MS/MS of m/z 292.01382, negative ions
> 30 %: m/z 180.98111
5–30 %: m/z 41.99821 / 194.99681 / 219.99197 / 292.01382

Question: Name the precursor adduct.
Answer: [M-H]-
Question: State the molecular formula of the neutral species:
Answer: C12H8ClN3O4
Question: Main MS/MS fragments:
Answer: 219.99197 C9H3ClN3O2-, 194.99681 C8H4ClN2O2-, 180.98111 C7H2ClN2O2-, 41.99821 CNO-
Question: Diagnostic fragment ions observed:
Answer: 41.99821 = cyanate
Question: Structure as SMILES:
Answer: O=C1CCC(N2C(=O)c3ccnc(Cl)c3C2=O)C(=O)N1
Question: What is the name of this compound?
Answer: 4-Chloro-2-(2,6-dioxopiperidin-3-yl)-1h-pyrrolo[3,4-c]pyridine-1,3(2h)-dione
Question: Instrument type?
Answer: Orbitrap ID-X
Question: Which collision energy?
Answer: NCE 30
